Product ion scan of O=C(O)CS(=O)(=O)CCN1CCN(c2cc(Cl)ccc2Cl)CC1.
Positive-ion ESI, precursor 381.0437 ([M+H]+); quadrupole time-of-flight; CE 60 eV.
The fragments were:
INTENSE: [188.003 [C8H8Cl2N+], 171.972 [C7H4Cl2N+]]
MODERATE: [228.022, 200.004 [C9H8Cl2N+], 195.069, 166.030, 153.034, 152.027 [C8H7ClN+]]
Collision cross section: 186.3
